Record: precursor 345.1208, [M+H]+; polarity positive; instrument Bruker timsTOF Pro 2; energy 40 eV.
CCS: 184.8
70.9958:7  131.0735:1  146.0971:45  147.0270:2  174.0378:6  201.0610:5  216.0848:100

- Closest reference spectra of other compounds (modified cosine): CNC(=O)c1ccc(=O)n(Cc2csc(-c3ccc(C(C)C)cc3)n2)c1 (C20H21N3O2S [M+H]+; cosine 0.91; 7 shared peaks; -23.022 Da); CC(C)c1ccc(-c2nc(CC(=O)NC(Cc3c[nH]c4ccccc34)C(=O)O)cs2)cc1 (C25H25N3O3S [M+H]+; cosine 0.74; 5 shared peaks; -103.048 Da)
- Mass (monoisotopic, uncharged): 344.1129
- Formula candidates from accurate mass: C17H20N4S2 (+1.7 ppm), C15H24Cl2F2O2 (+4.0 ppm), C21H16N2O3 (-7.5 ppm); 79 CHNOPSFCl formulas within 10 ppm
- Molecular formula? C17H20N4S2
- Annotate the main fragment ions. 216.0848 C13H14NS+; 201.0610 C12H11NS+; 174.0378 C10H8NS+
- Proposed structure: Cc1nnc(SCc2csc(-c3ccc(C(C)C)cc3)n2)n1C
- Record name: 3,4-dimethyl-5-[({2-[4-(propan-2-yl)phenyl]-1,3-thiazol-4-yl}methyl)sulfanyl]-4H-1,2,4-triazole
